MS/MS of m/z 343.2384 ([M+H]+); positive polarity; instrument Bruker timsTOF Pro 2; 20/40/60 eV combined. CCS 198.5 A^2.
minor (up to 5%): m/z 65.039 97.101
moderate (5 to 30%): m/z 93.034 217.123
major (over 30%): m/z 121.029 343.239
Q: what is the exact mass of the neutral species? 342.2307. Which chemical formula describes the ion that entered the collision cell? C21H31N2O2+. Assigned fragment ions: 217.123 C14H17O2+, 121.029 C7H5O2+, 93.034 C6H5O+. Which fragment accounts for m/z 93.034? C6H5O+. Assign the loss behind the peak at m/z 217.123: C7H14N2. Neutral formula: C21H30N2O2. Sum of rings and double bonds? 8. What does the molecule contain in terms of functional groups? amide; secondary amine; benzene ring; pyrrolidine. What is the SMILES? O=C(c1ccc(OCC2CCCCC2)cc1)N1CCC2CCC(C1)N2.
